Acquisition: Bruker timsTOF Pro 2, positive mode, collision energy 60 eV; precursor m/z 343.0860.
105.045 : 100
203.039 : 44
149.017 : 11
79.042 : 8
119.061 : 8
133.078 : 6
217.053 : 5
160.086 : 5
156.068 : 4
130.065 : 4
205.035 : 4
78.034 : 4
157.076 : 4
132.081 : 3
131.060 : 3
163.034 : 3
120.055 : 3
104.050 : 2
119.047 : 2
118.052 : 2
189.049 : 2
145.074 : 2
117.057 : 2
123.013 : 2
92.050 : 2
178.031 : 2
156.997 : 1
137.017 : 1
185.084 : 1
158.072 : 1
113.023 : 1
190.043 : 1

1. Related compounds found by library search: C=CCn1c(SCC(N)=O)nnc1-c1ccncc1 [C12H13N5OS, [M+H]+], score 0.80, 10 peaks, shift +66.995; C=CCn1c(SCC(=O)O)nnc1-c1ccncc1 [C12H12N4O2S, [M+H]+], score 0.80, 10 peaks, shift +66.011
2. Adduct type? [M+H]+
3. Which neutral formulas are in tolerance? C10H13F3N4O6 (0.0 ppm), C16H14N4O3S (+0.2 ppm), C19H10F4N2 (+2.1 ppm), C10H20Cl2N6OS (-2.7 ppm), C14H13F3N4OS (+7.3 ppm); 101 CHNOPSFCl formulas within 10 ppm
4. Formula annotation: C16H14N4O3S
5. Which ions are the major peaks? 217.053 C10H9N4S+; 203.039 C9H7N4S+; 79.042 C5H5N+; 78.034 C5H4N+
6. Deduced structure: C=CCn1c(SCc2cc(=O)c(O)co2)nnc1-c1ccncc1
7. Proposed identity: 5-hydroxy-2-({[4-(prop-2-en-1-yl)-5-(pyridin-4-yl)-4H-1,2,4-triazol-3-yl]sulfanyl}methyl)-4H-pyran-4-one
